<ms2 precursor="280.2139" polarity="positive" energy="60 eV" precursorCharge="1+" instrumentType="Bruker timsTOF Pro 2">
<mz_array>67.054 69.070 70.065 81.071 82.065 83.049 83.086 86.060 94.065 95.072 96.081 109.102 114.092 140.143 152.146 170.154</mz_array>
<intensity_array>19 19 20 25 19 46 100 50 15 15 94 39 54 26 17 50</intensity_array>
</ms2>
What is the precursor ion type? [M+H]+. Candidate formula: C14H25N5O. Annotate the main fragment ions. 114.092 C6H12NO+; 96.081 C6H10N+; 83.086 C6H11+. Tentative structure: CC(C)(C)C1CCN(Cc2nnnn2C2CC2)CC1O.
